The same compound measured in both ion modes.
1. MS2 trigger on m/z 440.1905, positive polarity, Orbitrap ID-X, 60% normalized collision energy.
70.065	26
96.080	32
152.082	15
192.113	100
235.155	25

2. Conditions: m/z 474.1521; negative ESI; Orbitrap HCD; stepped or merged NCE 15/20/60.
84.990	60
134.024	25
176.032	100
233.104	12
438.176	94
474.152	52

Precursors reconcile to 439.1832 from 440.1905 as [M+H]+; 439.1827 from 474.1521 as [M+Cl]-.
{"formula": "C20H24F3N5O3", "fragments": "from the [M+H]+ precursor, 235.155 C12H19N4O+; 192.113 C10H14N3O+; 152.082 C7H10N3O+; 96.080 C6H10N+; 70.065 C4H8N+", "smiles": "Cn1nc(C2CCN(CC(=O)Nc3ccc(OC(F)(F)F)cc3)CC2)n(C2CC2)c1=O"}
